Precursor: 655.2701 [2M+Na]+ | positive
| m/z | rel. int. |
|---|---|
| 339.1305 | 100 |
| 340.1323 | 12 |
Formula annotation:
C15H19F3N2O2
Instrument:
Bruker timsTOF Pro 2
Energy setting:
40 eV
Collision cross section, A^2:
247.7
